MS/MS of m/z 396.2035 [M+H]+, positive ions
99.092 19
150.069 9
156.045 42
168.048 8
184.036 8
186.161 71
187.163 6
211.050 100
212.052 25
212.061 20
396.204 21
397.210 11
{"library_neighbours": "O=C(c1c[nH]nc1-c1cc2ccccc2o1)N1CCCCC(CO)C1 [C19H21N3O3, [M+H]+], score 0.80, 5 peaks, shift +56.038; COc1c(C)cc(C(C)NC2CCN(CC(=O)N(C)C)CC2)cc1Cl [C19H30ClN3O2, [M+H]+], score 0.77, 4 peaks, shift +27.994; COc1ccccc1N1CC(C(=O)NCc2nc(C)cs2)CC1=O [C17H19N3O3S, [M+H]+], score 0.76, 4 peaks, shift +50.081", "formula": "C21H25N5O3", "fragments": "186.161 C9H20N3O+; 99.092 C5H11N2+", "smiles": "N1(C(=O)c2c[nH]nc2-c2cc3ccccc3o2)CCN(CC(=O)NC(C)C)CC1", "instrument": "Bruker timsTOF Pro 2", "collision_energy": "stepped 20/40/60 eV", "ccs": "201.7"}
